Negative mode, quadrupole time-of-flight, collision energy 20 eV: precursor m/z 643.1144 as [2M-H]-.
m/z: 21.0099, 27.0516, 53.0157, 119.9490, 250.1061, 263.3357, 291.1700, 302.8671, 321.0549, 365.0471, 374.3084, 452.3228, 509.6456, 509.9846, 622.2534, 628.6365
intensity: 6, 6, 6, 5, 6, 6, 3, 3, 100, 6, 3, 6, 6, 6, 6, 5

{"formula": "C15H15FN2OS2", "rdbe": "9", "groups": "amide, thioether, benzene ring, thiazole, aryl fluoride", "smiles": "O=C(Nc1nc(-c2ccc(F)cc2)cs1)C1CCSCC1"}
